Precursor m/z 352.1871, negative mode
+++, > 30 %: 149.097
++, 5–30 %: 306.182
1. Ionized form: [M+HCOO]-
2. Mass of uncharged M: 307.1896
3. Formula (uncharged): C16H25N3O3
4. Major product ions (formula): 306.182 C16H24N3O3-; 149.097 C10H13O-
5. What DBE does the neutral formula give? 6
6. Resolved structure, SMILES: C(CNC(=O)N(C)CC(N)=O)Oc1ccccc1C(C)(C)C
7. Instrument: Bruker timsTOF Pro 2
8. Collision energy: 20 eV
9. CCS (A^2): 201.3
